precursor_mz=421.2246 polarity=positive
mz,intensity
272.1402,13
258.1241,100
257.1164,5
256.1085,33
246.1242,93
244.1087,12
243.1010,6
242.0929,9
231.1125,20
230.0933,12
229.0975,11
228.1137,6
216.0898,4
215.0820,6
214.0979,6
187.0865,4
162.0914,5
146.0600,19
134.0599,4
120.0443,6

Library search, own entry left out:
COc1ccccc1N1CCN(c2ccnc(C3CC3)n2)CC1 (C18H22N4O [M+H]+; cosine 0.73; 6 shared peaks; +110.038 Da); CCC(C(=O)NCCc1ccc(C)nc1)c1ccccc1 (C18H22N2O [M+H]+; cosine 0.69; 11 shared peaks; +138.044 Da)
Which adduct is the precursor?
[M+H]+
State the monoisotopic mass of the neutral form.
420.2161
Which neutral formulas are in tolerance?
C13H31ClF2N8O3 (-0.6 ppm), C24H28N4O3 (+2.8 ppm), C19H34FN2O5P (-3.8 ppm), C21H32ClF3N2O (+4.3 ppm); 53 CHNOPSFCl formulas within 5 ppm
Which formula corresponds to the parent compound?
C24H28N4O3
Note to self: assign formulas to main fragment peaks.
272.1402 C15H18N3O2+, 258.1241 C14H16N3O2+, 256.1085 C14H14N3O2+, 246.1242 C13H16N3O2+, 244.1087 C13H14N3O2+, 231.1125 C13H15N2O2+, 230.0933 C12H12N3O2+, 146.0600 C9H8NO+
Propose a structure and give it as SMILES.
COc1cc2nc(C3CC3)nc(N3CCN(c4ccccc4OC)CC3)c2cc1OC
MS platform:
Orbitrap ID-X
Collision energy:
60% (normalized)
